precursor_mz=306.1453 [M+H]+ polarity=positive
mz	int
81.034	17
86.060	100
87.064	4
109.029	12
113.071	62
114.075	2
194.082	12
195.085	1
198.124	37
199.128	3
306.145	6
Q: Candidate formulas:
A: C15H19N3O4 (+1.5 ppm), C13H24NO5P (-3.9 ppm), C14H22F2NO2P (+7.9 ppm), C13H18F3N3O2 (+9.5 ppm); 26 CHNOPSFCl formulas within 10 ppm
Q: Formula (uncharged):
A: C15H19N3O4
Q: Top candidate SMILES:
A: CC(C)c1nnc(C2COCCN2C(=O)Cc2ccoc2)o1
Q: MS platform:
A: Bruker timsTOF Pro 2
Q: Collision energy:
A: 20/40/60 eV combined
Q: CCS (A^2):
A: 168.2
